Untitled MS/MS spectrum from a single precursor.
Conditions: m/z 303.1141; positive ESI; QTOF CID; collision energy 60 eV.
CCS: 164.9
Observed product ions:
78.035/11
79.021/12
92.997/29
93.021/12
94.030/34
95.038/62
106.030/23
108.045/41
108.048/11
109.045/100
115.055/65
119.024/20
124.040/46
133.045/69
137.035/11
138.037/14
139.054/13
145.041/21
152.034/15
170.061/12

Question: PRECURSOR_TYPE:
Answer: [M+H]+
Question: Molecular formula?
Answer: C16H15FN2O3
Question: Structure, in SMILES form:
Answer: COc1cc(=O)[nH]cc1C(=O)NC1CC1c1cccc(F)c1
